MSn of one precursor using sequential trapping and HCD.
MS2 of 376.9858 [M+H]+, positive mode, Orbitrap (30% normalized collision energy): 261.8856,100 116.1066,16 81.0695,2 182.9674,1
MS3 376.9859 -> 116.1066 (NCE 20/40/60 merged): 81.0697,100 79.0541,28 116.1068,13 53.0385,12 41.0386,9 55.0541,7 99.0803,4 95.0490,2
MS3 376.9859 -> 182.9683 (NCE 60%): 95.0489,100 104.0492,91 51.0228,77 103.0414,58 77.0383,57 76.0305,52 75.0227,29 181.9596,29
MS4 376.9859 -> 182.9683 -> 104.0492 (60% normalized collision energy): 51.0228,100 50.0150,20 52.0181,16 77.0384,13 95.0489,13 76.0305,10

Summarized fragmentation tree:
C13H19Br2N2O+ -(C7H5Br2N)-> C6H14NO+
C13H19Br2N2O+ -(C6H13BrNO)-> C7H6BrN+
Question: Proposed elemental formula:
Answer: C13H18Br2N2O
Question: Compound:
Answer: trans-4-[(2-amino-3,5-dibromophenyl)methylamino]cyclohexan-1-ol
Question: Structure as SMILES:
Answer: Nc1c(Br)cc(Br)cc1CNC1CCC(O)CC1
